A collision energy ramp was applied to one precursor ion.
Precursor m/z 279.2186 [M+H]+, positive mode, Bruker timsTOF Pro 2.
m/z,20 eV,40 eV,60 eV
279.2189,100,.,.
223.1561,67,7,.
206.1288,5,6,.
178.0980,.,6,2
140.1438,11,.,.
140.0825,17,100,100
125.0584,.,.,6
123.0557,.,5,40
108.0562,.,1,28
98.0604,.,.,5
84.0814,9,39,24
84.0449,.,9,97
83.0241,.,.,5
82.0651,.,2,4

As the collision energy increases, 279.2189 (C15H27N4O+) gives way to 140.0825 (C6H10N3O+) as the dominant ion.
For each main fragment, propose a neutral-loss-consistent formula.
223.1561 C11H19N4O+, 140.1438 C9H18N+, 140.0825 C6H10N3O+, 123.0557 C6H7N2O+, 108.0562 C5H6N3+, 84.0814 C5H10N+
Q: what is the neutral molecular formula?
C15H26N4O
Annotation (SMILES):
COc1cc(C)nc(NC2CCN(C(C)(C)C)CC2)n1
